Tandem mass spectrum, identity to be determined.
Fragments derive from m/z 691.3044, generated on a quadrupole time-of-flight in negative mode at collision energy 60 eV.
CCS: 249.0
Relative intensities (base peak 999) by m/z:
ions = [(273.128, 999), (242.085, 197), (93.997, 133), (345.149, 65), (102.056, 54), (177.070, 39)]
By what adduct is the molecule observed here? [2M-H]-
Neutral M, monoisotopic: 346.1562
Precursor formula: C30H51N4O10S2-
Determine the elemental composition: C15H26N2O5S
Key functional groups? carboxylic acid, amide, sulfonamide, piperidine
Which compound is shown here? 3-(N-methyl-1-cyclopentanecarbonylpiperidine-3-sulfonamido)propanoic acid
Which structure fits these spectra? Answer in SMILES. OC(=O)CCN(C)S(=O)(=O)C1CCCN(C(=O)C2CCCC2)C1
